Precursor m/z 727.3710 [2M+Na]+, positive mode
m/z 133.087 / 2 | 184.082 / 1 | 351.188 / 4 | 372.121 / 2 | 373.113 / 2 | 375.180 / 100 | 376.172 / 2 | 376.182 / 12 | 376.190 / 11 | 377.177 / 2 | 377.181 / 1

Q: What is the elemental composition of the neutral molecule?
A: C20H24N4O2
Q: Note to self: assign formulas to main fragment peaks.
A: 375.180 C20H24N4NaO2+
Q: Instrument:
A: Bruker timsTOF Pro 2
Q: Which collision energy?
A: 40 eV
Q: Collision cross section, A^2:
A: 279.2
